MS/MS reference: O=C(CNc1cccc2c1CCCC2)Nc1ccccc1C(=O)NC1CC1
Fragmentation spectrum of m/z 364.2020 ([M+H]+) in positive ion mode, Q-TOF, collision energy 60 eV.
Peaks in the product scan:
**> 30 %** 145.0890 [C10H11N+]	160.1127 [C11H14N+]	120.0447 [C7H6NO+]	144.0812 [C10H10N+]	130.0657 [C9H8N+]
**5–30 %** 118.0655 [C8H8N+]	92.0496 [C6H6N+]	119.0730 [C8H9N+]	147.1042 [C10H13N+]	148.0399 [C8H6NO2+]	132.0809 [C9H10N+]	91.0544 [C7H7+]
**≤ 5 %** 77.0385 [C6H5+]	129.0700 [C10H9+]	158.0971 [C11H12N+]	143.0753 [C10H9N+]
